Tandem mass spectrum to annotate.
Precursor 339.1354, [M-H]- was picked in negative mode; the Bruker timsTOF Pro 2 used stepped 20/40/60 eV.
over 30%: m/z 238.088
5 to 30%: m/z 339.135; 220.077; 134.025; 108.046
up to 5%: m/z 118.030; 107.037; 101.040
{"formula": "C19H20N2O4", "smiles": "c1cccc(CC(C(=O)Nc2ccccc2O)N2CCCOC2=O)c1"}
